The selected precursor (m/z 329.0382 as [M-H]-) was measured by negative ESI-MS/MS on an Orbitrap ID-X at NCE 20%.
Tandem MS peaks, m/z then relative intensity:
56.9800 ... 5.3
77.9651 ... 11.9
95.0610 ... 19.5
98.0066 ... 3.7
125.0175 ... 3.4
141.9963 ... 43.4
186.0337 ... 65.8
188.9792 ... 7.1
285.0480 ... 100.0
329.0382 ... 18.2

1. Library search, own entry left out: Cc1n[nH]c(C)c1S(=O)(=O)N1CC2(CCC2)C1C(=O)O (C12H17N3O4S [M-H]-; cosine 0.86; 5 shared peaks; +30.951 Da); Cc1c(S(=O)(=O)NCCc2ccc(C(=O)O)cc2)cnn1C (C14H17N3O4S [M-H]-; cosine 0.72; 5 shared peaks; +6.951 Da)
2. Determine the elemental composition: C11H14N4O4S2
3. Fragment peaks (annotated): 285.0480 C10H13N4O2S2-, 186.0337 C6H8N3O2S-, 141.9963 C5H4NO2S-, 95.0610 C5H7N2-, 77.9651 NO2S-
4. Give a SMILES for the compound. Cc1n[nH]c(C)c1S(=O)(=O)NCCc1nc(C(=O)O)cs1
